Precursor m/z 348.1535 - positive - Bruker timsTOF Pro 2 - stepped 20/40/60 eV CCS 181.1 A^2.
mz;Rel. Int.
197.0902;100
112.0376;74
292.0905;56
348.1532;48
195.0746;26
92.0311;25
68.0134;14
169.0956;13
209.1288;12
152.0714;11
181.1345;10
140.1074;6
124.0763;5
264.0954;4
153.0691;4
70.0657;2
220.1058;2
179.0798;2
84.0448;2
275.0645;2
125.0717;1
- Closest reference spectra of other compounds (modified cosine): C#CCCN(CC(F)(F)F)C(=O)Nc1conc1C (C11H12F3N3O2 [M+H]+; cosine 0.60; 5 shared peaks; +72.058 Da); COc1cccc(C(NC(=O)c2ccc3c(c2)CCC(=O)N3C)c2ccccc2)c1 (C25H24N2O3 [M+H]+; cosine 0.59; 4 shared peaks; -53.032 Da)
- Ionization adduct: [M+H]+
- Which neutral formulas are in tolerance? C15H20F3N3O3 (+1.6 ppm), C12H21F4N3O4 (-1.7 ppm), C15H23F2N3O2S (-4.8 ppm), C14H26N3O3PS (+8.6 ppm); 61 CHNOPSFCl formulas within 10 ppm
- So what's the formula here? C15H20F3N3O3
- Give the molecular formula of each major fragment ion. 292.0905 C11H13F3N3O3+, 197.0902 C7H12F3N2O+, 195.0746 C7H10F3N2O+, 112.0376 C3H5F3N+, 92.0311 C3H4F2N+
- What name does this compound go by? 3-(butan-2-yl)-N-methyl-N-[2-oxo-1-(2,2,2-trifluoroethyl)pyrrolidin-3-yl]-1,2-oxazole-5-carboxamide
- Translate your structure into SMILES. CCC(C)c1cc(C(=O)N(C)C2CCN(CC(F)(F)F)C2=O)on1
